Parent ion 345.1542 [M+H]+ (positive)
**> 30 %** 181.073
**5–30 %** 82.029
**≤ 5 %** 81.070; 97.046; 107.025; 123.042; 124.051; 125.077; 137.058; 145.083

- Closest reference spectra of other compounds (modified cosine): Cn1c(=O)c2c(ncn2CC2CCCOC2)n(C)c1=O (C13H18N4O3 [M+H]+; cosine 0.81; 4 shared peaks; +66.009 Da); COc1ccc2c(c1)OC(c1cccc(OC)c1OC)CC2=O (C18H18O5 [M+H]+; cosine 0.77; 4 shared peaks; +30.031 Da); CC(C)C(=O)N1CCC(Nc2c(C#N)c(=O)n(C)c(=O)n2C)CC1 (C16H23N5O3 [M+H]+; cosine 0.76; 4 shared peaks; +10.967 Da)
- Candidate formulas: C15H19F3N4O2 (+2.7 ppm), C13H30ClN2O2PS (+4.4 ppm), C9H22ClFN8O3 (-5.3 ppm), C20H24O3S (+6.7 ppm), C8H16F4N10O (+7.1 ppm); 64 CHNOPSFCl formulas within 10 ppm
- Which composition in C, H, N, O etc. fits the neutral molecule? C15H19F3N4O2
- Composition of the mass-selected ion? C15H20F3N4O2+
- Label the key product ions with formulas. 181.073 C7H9N4O2+
- Translate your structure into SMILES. Cn1c(NC2CCCCC2CC(F)(F)F)c(C#N)c(=O)n(C)c1=O
- Instrument: Bruker timsTOF Pro 2
- CE: 40 eV
- Collision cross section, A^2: 172.1
